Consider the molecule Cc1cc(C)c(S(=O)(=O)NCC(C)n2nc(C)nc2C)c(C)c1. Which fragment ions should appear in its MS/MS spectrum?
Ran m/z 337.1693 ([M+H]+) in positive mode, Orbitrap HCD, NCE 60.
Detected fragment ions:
**Intense (above 30% of base peak)** 98.0710; 119.0852
**Moderate (5-30%)** 91.0539; 117.0696; 137.0959; 147.0915
**Faint (below 5%)** 57.0445
